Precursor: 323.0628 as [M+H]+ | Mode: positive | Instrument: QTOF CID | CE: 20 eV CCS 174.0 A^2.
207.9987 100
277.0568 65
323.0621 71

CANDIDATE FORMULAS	C8H15ClN8S2 (+1.7 ppm), C15H15ClN2O2S (+3.9 ppm), C7H10F4N4O6 (+5.8 ppm), C14H14ClF3O3 (-8.8 ppm); 98 CHNOPSFCl formulas within 10 ppm
FORMULA	C15H15ClN2O2S
GROUPS	carboxylic acid; tertiary amine; benzene ring; pyrrolidine; thiazole; aryl chloride
SMILES	O=C(O)C1CCCN1Cc1csc(-c2ccc(Cl)cc2)n1
